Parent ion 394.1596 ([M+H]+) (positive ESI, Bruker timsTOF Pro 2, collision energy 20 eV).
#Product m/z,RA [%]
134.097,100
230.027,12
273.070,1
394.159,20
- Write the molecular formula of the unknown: C22H23N3O2S
- Which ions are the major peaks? 230.027 C12H8NO2S+, 134.097 C9H12N+
- RDBE: 13
- Report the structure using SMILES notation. CN(Cc1ccccc1N(C)C)C(=O)c1cnc(-c2ccc3c(c2)CCO3)s1
